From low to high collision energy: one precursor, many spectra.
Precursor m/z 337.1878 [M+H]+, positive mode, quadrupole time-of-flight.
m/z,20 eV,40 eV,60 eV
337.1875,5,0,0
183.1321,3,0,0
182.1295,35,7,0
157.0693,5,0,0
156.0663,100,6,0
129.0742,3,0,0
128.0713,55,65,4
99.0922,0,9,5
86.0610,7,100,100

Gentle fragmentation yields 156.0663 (C7H10NO3+) as the main ion, while stronger fragmentation makes 86.0610 (C4H8NO+) the main ion.
Fragment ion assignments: 182.1295 C9H16N3O+, 156.0663 C7H10NO3+, 128.0713 C6H10NO2+, 86.0610 C4H8NO+. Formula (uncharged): C16H24N4O4. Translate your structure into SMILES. CC(=O)N1CCOCC1C(=O)N1CCN(Cc2cc(C)on2)CC1.
